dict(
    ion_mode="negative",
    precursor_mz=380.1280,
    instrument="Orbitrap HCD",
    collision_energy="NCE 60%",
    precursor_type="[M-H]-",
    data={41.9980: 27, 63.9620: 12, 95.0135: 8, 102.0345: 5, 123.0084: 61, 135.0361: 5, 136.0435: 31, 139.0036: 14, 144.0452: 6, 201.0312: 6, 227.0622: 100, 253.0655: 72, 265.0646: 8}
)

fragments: 265.0646 C12H13N2O3S-; 253.0655 C11H13N2O3S-; 136.0435 C4H10NO2S-; 135.0361 C4H9NO2S-; 63.9620 O2S-; 41.9980 CNO-
formula: C17H23N3O5S
smiles: COc1ccc(-c2c(C)noc2NC(C)=O)cc1S(=O)(=O)NC(C)(C)C
name: N-{4-[3-(TERT-BUTYLSULFAMOYL)-4-METHOXYPHENYL]-3-METHYL-1,2-OXAZOL-5-YL}ACETAMIDE
